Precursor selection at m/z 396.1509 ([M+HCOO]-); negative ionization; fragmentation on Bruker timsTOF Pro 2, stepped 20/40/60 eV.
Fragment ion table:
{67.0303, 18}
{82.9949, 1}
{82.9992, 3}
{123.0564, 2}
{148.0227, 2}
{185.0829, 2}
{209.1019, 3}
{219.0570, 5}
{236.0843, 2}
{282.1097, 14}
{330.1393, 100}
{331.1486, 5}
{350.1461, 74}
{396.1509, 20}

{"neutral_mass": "351.1529", "fragments": "350.1461 C16H21FN5OS-; 330.1393 C16H20N5OS-; 67.0303 C3H3N2-", "neutral_losses": "CH2O2 (formic acid from the adduct) to 350.1461", "formula": "C16H22FN5OS", "rdbe": "8", "smiles": "O=C(NCCn1ccnc1)NCC1CC(F)CN1Cc1cccs1"}
